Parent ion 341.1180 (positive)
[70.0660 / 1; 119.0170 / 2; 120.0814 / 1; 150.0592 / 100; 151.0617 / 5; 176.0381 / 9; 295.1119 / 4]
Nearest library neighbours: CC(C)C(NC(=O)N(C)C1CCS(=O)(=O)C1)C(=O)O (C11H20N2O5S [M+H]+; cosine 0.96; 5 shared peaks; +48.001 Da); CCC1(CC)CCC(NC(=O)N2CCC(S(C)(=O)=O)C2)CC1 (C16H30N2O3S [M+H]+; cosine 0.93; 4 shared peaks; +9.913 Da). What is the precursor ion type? [M+H]+. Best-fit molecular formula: C15H20N2O5S. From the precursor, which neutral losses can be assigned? CH2O2 (formic acid (or H2O + CO)) to 295.1119. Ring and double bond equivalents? 7. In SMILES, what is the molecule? S1(=O)(=O)CCC(N(C)C(=O)NC(Cc2ccccc2)C(=O)O)C1. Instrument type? Bruker timsTOF Pro 2. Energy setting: 20 eV.
